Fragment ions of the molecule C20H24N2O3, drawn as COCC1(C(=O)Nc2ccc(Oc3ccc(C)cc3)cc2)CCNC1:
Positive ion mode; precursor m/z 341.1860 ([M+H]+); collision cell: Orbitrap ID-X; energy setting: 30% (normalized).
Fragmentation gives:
peak	m/z	Relative intensity
1	110.0604	100
2	212.1082	24
3	113.0600	17
4	142.0869	11
5	280.1353	11
6	341.1873	5
7	184.1004	4
8	83.0493	3
9	112.0760	3
10	183.0923	2
